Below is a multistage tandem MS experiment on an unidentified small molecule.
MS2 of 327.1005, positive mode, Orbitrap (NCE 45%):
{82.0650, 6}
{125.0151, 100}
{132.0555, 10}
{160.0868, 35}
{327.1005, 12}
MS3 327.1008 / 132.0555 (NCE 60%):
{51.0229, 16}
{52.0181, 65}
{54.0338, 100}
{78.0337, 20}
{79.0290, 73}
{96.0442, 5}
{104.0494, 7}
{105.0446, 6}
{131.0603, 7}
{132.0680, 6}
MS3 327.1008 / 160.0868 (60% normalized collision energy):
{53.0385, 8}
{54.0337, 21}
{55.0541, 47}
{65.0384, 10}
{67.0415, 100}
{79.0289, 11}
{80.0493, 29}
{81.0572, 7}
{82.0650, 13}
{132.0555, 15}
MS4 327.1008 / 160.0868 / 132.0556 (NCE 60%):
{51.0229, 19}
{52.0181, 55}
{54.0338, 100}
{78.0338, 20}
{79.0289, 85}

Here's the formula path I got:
C17H16ClN4O+, minus C10H10ClNO gives C7H6N3+
C17H16ClN4O+, minus C8H6ClNO gives C9H10N3+, minus C2H4 gives C7H6N3+
Adduct	[M+H]+
Formula	C17H15ClN4O
Smiles	n1c(C(=O)NCc2ccc(Cl)cc2)ccc2nc(C3CC3)cn12
